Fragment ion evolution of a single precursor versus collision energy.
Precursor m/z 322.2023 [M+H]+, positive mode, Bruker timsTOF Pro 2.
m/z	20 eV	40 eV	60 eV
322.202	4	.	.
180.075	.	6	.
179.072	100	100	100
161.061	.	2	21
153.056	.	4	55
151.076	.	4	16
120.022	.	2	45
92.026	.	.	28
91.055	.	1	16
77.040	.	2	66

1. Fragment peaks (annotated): 179.072 C10H11O3+, 161.061 C10H9O2+, 153.056 C8H9O3+, 151.076 C9H11O2+, 120.022 C7H4O2+, 92.026 C6H4O+, 91.055 C7H7+, 77.040 C6H5+
2. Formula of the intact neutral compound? C18H27NO4
3. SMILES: COc1cc(CN(CCO)C2CCCCC2)cc2c1OCCO2
